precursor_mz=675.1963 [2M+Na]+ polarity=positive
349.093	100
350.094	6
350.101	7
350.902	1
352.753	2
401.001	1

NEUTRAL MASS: 326.1033
FORMULA: C15H19ClN2O4
INSTRUMENT: Bruker timsTOF Pro 2
COLLISION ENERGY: 40 eV
CCS: 238.1
